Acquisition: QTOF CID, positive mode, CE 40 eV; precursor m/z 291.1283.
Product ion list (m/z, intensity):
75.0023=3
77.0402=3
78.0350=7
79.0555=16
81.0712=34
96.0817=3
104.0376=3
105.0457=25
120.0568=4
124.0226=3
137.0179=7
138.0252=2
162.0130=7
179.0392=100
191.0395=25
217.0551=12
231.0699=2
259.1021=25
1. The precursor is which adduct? [M+H]+
2. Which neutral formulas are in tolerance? C10H21ClF2N2O3 (+0.5 ppm), C14H18N4OS (+3.1 ppm), C8H20F2N4O3S (-4.8 ppm), C8H21Cl2FN6 (+7.4 ppm); 29 CHNOPSFCl formulas within 10 ppm
3. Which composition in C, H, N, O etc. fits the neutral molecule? C14H18N4OS
4. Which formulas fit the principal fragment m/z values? 259.1021 C13H15N4S+; 191.0395 C8H7N4S+; 179.0392 C7H7N4S+; 81.0712 C6H9+; 79.0555 C6H7+
5. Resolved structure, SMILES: COC1CCCCC1Nc1nnc(-c2ccccn2)s1
